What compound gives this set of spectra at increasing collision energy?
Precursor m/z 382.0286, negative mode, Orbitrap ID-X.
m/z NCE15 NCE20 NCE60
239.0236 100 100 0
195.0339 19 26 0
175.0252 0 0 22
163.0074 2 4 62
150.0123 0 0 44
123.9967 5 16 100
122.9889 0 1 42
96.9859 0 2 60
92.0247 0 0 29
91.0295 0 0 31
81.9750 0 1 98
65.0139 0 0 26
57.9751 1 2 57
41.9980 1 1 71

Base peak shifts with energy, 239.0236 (C8H7N4O3S-) first, then 123.9967 (C4H2N3S-) at the top of the ramp.
ADDUCT: [M-H]-
FRAGMENTS: 239.0236 C8H7N4O3S-; 150.0123 C6H4N3S-; 123.9967 C4H2N3S-; 122.9889 C4HN3S-; 96.9859 C3HN2S-; 81.9750 C3NS-; 65.0139 C3HN2-; 57.9751 CNS-
FORMULA: C13H13N5O5S2
CLASS: Organoheterocyclic compounds > Lactams > Beta lactams
SMILES: CON=C(C(=O)NC1C(=O)N2C(C(=O)O)=CCSC12)c1csc(N)n1
NAME: ceftizoxime
